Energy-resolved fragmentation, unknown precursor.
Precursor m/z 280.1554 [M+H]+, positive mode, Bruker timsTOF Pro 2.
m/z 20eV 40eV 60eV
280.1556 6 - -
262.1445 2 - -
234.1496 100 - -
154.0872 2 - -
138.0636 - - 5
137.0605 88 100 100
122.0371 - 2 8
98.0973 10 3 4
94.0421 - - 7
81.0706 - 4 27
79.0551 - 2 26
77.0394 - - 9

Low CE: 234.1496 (C14H20NO2+) most intense. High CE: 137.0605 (C8H9O2+) most intense.
{"fragments": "234.1496 C14H20NO2+, 137.0605 C8H9O2+, 98.0973 C6H12N+, 81.0706 C6H9+, 79.0551 C6H7+", "formula": "C15H21NO4", "smiles": "O=C(NC1(C(=O)O)CCCCC1)c1cc(C)c(CC)o1"}
